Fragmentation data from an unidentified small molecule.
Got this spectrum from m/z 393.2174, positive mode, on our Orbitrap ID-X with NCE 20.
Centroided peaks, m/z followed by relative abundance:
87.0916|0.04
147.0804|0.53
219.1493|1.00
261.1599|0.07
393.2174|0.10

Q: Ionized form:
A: [M+H]+
Q: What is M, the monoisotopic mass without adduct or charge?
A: 392.2100
Q: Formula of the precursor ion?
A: C24H29N2O3+
Q: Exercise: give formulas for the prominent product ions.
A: 261.1599 C15H21N2O2+; 219.1493 C13H19N2O+; 147.0804 C10H11O+; 87.0916 C4H11N2+
Q: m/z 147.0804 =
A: C10H11O+
Q: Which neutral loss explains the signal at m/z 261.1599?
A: C9H8O
Q: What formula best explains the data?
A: C24H28N2O3
Q: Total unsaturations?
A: 12
Q: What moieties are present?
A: amide; methoxy; benzene ring; piperazine
Q: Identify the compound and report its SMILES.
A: COc1cccc2c1C(C(=O)N1CCN(C(=O)Cc3ccccc3C)CC1)CC2
